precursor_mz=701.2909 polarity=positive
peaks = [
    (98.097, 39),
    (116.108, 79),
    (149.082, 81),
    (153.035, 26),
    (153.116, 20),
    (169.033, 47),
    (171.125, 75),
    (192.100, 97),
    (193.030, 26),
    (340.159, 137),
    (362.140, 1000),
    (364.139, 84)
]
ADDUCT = [2M+Na]+
FORMULA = C17H25NO4S
GROUPS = amide, sulfone, benzene ring, morpholine
NAME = 2-(2,4-dimethylbenzenesulfonyl)-1-(2,6-dimethylmorpholin-4-yl)propan-1-one
SMILES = Cc1ccc(S(=O)(=O)C(C)C(=O)N2CC(C)OC(C)C2)c(C)c1
INSTRUMENT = Bruker timsTOF Pro 2
COLLISION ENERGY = 60 eV
CCS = 270.6
